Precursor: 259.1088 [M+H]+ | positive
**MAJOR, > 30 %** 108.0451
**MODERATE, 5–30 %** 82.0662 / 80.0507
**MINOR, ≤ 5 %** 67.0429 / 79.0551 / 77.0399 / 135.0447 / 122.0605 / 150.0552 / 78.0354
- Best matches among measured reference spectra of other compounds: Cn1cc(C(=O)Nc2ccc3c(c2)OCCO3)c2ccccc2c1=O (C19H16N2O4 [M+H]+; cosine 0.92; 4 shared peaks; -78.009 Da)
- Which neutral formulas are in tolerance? C11H21ClF2S (-2.1 ppm), C14H14N2O3 (+4.2 ppm), C8H16F2N2O5 (-4.7 ppm), C9H20F2N2S2 (-8.0 ppm); 25 CHNOPSFCl formulas within 10 ppm
- Formula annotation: C14H14N2O3
- Which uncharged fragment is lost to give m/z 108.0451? C8H9NO2
- Substructures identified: carboxylic acid, amide, benzene ring
- Structure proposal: Cc1cc(NC(=O)c2cccn2C)ccc1C(=O)O
- Instrument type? Bruker timsTOF Pro 2
- Energy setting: 40 eV
